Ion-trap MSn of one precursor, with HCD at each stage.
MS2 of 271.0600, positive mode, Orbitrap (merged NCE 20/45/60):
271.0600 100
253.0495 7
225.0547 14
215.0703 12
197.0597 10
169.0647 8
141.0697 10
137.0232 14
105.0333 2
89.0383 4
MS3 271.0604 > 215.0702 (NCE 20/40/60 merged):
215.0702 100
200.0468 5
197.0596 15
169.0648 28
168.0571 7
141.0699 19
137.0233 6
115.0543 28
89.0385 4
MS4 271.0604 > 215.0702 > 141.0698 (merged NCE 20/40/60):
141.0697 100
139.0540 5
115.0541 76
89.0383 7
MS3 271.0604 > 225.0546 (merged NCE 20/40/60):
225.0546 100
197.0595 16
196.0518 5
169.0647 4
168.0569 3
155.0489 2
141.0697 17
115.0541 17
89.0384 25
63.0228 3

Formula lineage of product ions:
C15H11O5+ -(C2O2)-> C13H11O3+
C15H11O5+ -(CH2O2)-> C14H9O3+
Adduct:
[M+H]+
Predicted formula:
C15H10O5
So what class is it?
Phenylpropanoids and polyketides > Isoflavonoids
Canonical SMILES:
O=c1c(-c2ccc(O)c(O)c2)coc2cc(O)ccc12
Identity:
3',4',7-Trihydroxyisoflavone
